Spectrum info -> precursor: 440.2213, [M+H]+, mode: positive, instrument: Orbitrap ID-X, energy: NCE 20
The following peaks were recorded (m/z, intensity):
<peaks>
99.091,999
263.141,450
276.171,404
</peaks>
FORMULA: C22H26FN7O2
SMILES: COc1ccc(CCNC(=O)N2CCN(Cc3nnnn3-c3cccc(F)c3)CC2)cc1
